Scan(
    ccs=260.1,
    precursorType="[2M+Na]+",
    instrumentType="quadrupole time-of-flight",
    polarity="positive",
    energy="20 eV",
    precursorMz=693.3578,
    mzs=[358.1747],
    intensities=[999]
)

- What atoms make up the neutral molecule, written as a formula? C17H25N3O4
